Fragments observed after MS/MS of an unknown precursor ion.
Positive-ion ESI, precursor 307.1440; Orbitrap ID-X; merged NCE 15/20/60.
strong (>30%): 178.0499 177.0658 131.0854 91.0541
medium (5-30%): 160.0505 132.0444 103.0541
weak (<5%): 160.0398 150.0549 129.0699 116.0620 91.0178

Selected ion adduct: [M+H]+. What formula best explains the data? C19H18N2O2. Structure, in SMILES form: Cc1nc2c(C(=O)NC3(c4ccccc4)CCC3)cccc2o1.
